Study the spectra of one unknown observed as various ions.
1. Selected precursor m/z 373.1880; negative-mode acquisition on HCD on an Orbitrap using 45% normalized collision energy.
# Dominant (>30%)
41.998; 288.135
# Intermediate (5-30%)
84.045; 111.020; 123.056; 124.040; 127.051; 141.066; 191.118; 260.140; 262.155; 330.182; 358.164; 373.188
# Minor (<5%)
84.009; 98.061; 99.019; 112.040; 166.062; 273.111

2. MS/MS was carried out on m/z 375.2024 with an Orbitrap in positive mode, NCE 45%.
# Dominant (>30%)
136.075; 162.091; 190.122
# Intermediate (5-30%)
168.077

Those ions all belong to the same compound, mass 374.1953 from 373.1880 as [M-H]-; 374.1951 from 375.2024 as [M+H]+.
{"formula": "C19H26N4O4", "fragments": "from the [M+H]+ precursor, 190.122 C12H16NO+, 168.077 C7H10N3O2+, 162.091 C10H12NO+, 136.075 C8H10NO+", "smiles": "COc1ccccc1N1CCC(NC(=O)CN2C(=O)NC(C)(C)C2=O)CC1"}
